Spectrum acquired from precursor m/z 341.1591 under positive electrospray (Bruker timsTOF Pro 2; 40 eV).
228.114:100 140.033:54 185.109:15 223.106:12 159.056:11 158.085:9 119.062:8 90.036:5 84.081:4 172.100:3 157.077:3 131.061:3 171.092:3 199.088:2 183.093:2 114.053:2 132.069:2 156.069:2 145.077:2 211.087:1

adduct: [M+H]+
neutral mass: 340.1511
formula: C16H19F3N4O
rdbe: 8
groups: urea, benzene ring, piperidine, imidazole, trifluoromethyl
smiles: CN(CC(F)(F)F)C(=O)N1CCCCC1c1nc2ccccc2[nH]1
name: 2-(1H-1,3-benzodiazol-2-yl)-N-methyl-N-(2,2,2-trifluoroethyl)piperidine-1-carboxamide
